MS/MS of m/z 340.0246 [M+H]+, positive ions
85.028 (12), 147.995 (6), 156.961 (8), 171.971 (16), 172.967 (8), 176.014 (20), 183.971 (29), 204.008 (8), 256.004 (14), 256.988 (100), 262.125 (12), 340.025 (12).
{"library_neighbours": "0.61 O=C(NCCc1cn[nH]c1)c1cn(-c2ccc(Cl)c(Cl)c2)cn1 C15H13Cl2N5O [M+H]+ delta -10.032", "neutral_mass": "339.0177", "candidate_formulas": "C7H12F3N3O5S2 (+0.8 ppm), C14H11Cl2N3O3 (-1.2 ppm), C12H6F5NO5 (+2.1 ppm), C11H15FNO4PS2 (+2.7 ppm), C12H9N3O7S (+3.5 ppm); 53 CHNOPSFCl formulas within 5 ppm", "formula": "C14H11Cl2N3O3", "precursor_ion": "C14H12Cl2N3O3+", "smiles": "O=C1CC(NC(=O)c2cn(-c3ccc(Cl)c(Cl)c3)cn2)CO1", "instrument": "Orbitrap ID-X, MSn scans merged into one pseudo-MS2", "collision_energy": "stepped or merged NCE 20/30/40/60"}
